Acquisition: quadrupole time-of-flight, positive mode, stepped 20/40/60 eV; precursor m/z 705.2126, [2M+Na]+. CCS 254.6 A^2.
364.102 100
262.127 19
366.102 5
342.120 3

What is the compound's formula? C16H23NO3S2
Q: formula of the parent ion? C32H46N2NaO6S4+
Fragment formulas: 364.102 C16H23NNaO3S2+
